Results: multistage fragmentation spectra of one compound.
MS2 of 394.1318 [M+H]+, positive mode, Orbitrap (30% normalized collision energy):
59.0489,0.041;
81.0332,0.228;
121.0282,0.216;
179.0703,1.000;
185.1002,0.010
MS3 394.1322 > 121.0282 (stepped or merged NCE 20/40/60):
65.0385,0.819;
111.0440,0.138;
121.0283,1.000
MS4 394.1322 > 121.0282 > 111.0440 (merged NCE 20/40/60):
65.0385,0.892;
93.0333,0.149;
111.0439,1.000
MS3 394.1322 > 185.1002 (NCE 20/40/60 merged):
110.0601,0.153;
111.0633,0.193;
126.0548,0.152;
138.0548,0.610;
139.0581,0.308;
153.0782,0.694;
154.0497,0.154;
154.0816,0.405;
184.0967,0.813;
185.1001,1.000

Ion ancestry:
C19H24NO6S+ -(C12H19NO4S)-> C7H5O2+
1. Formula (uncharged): C19H23NO6S
2. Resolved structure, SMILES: C(c1ccco1)S(=O)(=O)C1CCN(C(=O)c2ccc(OCCOC)cc2)C1
